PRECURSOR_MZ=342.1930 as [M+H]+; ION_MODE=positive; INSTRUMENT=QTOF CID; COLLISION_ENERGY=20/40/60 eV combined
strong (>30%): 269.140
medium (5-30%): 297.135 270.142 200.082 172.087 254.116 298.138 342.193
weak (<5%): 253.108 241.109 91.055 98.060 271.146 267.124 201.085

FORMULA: C18H23N5O2
SMILES: C1CC(C(=O)N(C)C)N(c2ccc(-c3nc(CC)cc(=O)[nH]3)cn2)C1
